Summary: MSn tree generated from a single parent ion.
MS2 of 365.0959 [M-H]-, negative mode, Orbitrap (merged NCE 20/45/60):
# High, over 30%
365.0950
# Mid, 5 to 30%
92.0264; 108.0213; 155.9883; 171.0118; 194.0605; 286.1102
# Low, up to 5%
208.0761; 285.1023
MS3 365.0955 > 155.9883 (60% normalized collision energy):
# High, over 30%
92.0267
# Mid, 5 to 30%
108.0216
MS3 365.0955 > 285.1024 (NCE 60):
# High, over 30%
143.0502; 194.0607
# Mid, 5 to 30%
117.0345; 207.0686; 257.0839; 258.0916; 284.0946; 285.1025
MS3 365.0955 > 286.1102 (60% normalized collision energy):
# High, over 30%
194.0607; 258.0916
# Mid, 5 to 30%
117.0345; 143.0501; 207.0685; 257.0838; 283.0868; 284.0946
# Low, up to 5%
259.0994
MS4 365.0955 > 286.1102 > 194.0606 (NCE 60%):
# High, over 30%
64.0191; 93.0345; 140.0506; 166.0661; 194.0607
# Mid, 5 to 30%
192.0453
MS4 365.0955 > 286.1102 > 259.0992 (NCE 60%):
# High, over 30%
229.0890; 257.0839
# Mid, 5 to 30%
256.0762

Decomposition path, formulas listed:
C20H17N2O3S- -(C14H13N2)-> C6H4O3S-
Q: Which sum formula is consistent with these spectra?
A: C20H18N2O3S
Q: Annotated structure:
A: C(=Cc1ccncc1)c1ccccc1NS(=O)(=O)c1ccc(OC)cc1
